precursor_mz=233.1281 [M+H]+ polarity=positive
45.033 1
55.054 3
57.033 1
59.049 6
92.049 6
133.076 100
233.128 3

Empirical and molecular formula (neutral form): C13H16N2O2. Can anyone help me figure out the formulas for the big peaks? 133.076 C8H9N2+; 59.049 C3H7O+; 55.054 C4H7+. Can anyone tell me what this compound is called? 3-methyl-2-(2-methyl-1H-1,3-benzodiazol-1-yl)butanoic acid. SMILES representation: Cc1nc2ccccc2n1C(C(=O)O)C(C)C. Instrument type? Orbitrap ID-X. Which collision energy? NCE 45.
